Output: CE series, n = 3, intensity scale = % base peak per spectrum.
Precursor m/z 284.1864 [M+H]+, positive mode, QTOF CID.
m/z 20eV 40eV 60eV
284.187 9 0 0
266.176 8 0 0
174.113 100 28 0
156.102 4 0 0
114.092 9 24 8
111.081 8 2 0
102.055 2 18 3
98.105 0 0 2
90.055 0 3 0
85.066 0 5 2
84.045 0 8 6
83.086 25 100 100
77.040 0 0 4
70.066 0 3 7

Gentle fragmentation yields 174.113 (C8H16NO3+) as the main ion, while stronger fragmentation makes 83.086 (C6H11+) the main ion.
1. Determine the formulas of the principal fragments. 174.113 C8H16NO3+, 114.092 C6H12NO+, 102.055 C4H8NO2+, 83.086 C6H11+
2. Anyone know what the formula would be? C15H25NO4
3. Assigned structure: C1CC(N(CCC(=O)O)C(=O)C2CCCCC2)CCO1
